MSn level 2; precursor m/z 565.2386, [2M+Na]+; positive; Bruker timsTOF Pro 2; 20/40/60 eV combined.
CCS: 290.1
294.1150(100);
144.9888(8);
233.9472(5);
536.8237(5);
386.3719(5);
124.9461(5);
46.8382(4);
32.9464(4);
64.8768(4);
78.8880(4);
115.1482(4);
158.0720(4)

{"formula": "C13H21NO3S", "smiles": "CCC(C)NS(=O)(=O)c1cc(OC)c(C)cc1C"}
